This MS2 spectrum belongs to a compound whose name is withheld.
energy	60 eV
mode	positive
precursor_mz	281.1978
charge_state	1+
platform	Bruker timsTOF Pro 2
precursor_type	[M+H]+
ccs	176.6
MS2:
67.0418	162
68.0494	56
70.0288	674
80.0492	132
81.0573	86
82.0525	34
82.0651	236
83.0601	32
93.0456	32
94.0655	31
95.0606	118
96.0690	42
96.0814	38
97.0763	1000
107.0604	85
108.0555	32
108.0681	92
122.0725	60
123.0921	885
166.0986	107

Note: [M+H]+ assumed; M = 281.1978 - 1.0073 = 280.1905 Da.
Note: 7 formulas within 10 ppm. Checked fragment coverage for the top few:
C11H25FN4O3 -1.9 ppm, 7%
C14H24N4O2 +2.1 ppm, 100%
C12H29N2O3P -3.8 ppm, 12%
The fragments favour C14H24N4O2 (+2.1 ppm; RDBE 5).
Interpretation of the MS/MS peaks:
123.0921 C7H11N2+, loss of C7H14N2O2
97.0763 C5H9N2+, loss of C9H16N2O2
82.0651 C5H8N+, loss of C9H17N3O2
70.0288 C3H4NO+, loss of C11H21N3O
67.0418 C4H5N+, loss of C10H20N3O2
Taken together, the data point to Cc1c(C(C)NC(=O)N2CC(C)OC(C)C2)cnn1C (C14H24N4O2).
